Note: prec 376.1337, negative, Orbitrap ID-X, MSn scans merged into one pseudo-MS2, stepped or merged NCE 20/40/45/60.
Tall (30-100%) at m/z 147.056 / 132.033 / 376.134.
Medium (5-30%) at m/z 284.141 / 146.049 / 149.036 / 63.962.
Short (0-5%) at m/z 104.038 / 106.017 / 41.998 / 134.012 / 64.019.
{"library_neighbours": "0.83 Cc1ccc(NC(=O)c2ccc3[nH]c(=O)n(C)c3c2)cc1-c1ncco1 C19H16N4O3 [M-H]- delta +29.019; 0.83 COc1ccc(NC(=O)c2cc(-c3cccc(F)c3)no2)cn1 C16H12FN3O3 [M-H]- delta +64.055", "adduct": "[M-H]-", "formula": "C18H23N3O4S", "fragments": "284.141 C16H18N3O2-, 147.056 C8H7N2O-, 132.033 C7H4N2O-", "smiles": "Cn1c(=O)[nH]c2ccc(C(=O)N3CCS(=O)(=O)C4(CCCCC4)C3)cc21"}
